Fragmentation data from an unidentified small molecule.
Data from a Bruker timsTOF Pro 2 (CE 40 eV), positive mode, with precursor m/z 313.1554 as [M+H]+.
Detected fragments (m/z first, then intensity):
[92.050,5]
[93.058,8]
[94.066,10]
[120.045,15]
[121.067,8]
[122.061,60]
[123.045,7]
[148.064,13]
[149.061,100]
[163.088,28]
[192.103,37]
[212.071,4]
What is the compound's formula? C18H20N2O3. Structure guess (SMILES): CCN(Cc1ccc2c(c1)OCCO2)C(=O)c1ccc(C)nc1. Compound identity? N-[(2,3-dihydro-1,4-benzodioxin-6-yl)methyl]-N-ethyl-6-methylpyridine-3-carboxamide.
